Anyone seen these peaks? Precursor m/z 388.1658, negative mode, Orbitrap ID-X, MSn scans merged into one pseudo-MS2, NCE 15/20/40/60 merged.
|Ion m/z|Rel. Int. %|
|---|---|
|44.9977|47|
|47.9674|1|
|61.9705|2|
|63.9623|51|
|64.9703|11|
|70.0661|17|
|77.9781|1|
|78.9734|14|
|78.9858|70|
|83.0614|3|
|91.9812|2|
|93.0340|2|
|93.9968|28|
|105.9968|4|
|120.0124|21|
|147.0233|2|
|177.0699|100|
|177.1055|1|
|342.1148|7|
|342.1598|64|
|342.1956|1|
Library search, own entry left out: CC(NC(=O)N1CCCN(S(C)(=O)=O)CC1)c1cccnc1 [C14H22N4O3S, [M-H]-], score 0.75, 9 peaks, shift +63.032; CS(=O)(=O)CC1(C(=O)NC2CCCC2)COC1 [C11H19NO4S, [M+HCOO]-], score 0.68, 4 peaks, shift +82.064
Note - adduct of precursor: [M+HCOO]-
What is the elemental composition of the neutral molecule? C14H25N5O3S
Main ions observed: 342.1598 C14H24N5O3S-, 177.0699 C6H13N2O2S-, 93.9968 CH4NO2S-, 78.9858 CH3O2S-, 63.9623 O2S-
What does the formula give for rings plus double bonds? 5
Structure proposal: CCn1nc(C)c(NC(=O)N2CCCN(S(C)(=O)=O)CC2)c1C
